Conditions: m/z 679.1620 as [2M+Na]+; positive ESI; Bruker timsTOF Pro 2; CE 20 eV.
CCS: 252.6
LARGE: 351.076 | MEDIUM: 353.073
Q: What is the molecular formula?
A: C15H15F3N2OS
